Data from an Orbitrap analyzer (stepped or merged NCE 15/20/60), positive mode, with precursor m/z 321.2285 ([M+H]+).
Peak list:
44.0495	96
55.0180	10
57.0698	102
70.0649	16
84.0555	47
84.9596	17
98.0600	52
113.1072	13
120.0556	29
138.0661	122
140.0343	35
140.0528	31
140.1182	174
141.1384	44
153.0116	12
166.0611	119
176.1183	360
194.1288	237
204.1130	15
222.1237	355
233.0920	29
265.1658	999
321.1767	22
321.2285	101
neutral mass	320.2212
precursor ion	C17H29N4O2+
formula	C17H28N4O2
smiles	CN1CC(C(=O)Nc2cc(C(C)(C)C)nn2C(C)(C)C)CC1=O
